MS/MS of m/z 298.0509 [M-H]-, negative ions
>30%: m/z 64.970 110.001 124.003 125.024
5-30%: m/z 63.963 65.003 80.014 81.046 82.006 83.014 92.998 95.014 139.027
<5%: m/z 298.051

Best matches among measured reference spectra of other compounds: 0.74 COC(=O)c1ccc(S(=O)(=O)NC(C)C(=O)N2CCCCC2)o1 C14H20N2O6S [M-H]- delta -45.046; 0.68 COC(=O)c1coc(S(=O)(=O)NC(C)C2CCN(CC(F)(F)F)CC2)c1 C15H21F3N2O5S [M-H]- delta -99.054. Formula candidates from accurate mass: C11H10F5NO3 (+0.3 ppm), C17H11F2NS (+0.5 ppm), C11H13N3O5S (+2.0 ppm), C14H9F4NO2 (+4.1 ppm), C9H10ClF4N5 (+7.0 ppm); 53 CHNOPSFCl formulas within 10 ppm. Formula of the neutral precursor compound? C11H13N3O5S. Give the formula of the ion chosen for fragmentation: C11H12N3O5S-. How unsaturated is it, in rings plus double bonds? 7. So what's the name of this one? methyl 5-{[(1-methyl-1H-pyrazol-5-yl)methyl]sulfamoyl}furan-2-carboxylate. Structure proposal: COC(=O)c1ccc(S(=O)(=O)NCc2ccnn2C)o1. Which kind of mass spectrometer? Bruker timsTOF Pro 2. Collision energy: 40 eV. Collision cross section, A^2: 165.8.
